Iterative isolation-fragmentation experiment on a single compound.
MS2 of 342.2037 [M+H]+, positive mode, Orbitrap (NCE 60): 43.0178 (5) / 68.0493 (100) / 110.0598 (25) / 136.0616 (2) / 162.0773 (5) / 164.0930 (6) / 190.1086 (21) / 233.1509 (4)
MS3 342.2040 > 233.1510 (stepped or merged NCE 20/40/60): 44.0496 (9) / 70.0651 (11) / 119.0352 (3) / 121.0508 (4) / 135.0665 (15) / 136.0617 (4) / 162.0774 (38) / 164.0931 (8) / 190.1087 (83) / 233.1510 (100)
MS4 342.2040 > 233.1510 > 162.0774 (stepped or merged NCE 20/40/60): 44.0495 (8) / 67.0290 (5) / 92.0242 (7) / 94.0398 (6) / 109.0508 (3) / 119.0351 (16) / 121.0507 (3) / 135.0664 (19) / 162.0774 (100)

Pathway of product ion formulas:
C17H24N7O+ -(C6H7NO)-> C11H17N6+ -(C4H9N)-> C7H8N5+
- Formula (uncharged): C17H23N7O
- So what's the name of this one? 6-{4-[(3,5-dimethyl-1,2-oxazol-4-yl)methyl]piperazin-1-yl}-9-ethyl-9H-purine
- Structure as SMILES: CCn1cnc2c(N3CCN(Cc4c(C)noc4C)CC3)ncnc21
